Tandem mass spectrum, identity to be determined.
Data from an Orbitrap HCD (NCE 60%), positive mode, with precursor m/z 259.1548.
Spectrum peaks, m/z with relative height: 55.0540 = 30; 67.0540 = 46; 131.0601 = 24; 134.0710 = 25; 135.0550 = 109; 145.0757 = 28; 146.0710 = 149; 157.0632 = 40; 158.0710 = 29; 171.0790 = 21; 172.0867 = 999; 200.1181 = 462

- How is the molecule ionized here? [M+H]+
- Composition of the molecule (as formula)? C14H18N4O
- Predicted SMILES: C1CCCN(c2ccc(C#N)c(C)n2)C1C(=O)NC
